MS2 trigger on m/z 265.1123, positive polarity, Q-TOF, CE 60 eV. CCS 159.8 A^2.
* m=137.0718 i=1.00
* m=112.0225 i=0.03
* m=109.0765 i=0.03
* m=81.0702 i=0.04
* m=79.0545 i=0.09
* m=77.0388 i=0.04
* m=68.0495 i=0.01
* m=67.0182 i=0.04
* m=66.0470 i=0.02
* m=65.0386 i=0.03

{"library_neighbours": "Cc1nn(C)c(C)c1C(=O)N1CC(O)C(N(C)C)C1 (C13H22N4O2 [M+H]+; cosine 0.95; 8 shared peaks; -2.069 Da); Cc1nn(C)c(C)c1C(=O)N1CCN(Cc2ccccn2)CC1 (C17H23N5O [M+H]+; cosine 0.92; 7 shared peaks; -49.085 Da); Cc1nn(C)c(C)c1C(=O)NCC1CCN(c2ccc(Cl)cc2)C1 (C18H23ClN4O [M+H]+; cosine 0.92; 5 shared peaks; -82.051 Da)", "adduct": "[M+H]+", "neutral_mass": "264.1045", "formula": "C12H16N4OS", "smiles": "c1(C(=O)NCCc2nccs2)c(C)nn(C)c1C"}
